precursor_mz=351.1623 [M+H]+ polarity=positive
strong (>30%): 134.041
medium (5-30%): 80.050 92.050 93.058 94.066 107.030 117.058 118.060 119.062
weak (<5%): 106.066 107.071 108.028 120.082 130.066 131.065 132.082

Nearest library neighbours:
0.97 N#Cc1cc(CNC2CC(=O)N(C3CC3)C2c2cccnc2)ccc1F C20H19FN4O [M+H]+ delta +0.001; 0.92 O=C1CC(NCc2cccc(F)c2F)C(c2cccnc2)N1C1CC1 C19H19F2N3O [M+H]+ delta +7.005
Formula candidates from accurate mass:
C19H26O4S (-0.4 ppm), C8H22F3N8O2P (-1.5 ppm), C20H19FN4O (+2.1 ppm), C13H27N4O3PS (+2.5 ppm), C12H26F3N2O4P (-9.2 ppm); 63 CHNOPSFCl formulas within 10 ppm
Molecular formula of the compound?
C20H19FN4O
Fragment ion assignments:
134.041 C8H5FN+, 107.030 C7H4F+, 94.066 C6H8N+
Output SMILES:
c1(C2C(NCc3cc(C#N)ccc3F)CC(=O)N2C2CC2)cccnc1
Which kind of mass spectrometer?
Bruker timsTOF Pro 2
Which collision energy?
60 eV
Collision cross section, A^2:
181.4
